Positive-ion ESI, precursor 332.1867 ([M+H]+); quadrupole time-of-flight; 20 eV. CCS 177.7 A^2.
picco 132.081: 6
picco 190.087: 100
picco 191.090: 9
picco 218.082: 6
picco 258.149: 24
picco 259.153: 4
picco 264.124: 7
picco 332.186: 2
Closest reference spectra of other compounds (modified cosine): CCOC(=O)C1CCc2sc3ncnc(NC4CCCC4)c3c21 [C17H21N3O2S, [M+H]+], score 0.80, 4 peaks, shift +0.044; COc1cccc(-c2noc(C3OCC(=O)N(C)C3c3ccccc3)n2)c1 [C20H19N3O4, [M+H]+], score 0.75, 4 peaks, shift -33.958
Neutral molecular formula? C19H25NO4
Assign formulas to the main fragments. 264.124 C14H18NO4+; 258.149 C16H20NO2+; 218.082 C12H12NO3+; 190.087 C11H12NO2+; 132.081 C9H10N+
Proposed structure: CCOC(=O)C1(NC(=O)COC2CCCC2)Cc2ccccc2C1
